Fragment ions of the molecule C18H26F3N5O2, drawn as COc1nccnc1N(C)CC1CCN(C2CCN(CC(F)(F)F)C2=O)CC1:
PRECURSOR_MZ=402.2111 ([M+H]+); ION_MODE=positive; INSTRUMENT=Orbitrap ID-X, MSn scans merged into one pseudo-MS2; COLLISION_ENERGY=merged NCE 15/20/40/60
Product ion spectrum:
**>30%** 263.1366 [C12H18F3N2O+]
**5-30%** 195.0740 [C7H10F3N2O+],82.0651 [C5H8N+],69.0698 [C5H9+],56.0495 [C3H6N+]
**<5%** 167.0791 [C6H10F3N2+],126.0525 [C4H7F3N+],124.1121 [C8H14N+],112.0368 [C3H5F3N+],97.0886 [C6H11N+],68.0494 [C4H6N+]
